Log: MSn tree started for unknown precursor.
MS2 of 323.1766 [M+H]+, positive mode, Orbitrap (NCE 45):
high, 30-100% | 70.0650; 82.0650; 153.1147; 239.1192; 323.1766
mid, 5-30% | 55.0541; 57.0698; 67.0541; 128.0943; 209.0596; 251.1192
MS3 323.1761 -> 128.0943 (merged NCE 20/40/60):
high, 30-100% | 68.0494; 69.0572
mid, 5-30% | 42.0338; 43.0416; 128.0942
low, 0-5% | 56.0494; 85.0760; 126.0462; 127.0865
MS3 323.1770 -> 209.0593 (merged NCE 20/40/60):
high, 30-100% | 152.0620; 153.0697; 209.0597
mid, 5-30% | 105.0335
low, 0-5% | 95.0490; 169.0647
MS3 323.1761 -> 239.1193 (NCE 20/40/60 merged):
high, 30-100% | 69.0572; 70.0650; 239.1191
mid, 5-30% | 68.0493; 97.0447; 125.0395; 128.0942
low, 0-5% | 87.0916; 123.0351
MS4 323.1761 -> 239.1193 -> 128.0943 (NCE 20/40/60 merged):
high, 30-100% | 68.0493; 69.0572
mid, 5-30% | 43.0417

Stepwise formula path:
C17H24FN2O3+ -(C11H12FO2)-> C6H12N2O+
C17H24FN2O3+ -(C5H8O)-> C12H16FN2O2+ -(C6H4FO)-> C6H12N2O+
Formula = C17H23FN2O3
Smiles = O=C(COc1ccc(F)cc1)NC1CCN(C2CCOCC2)C1
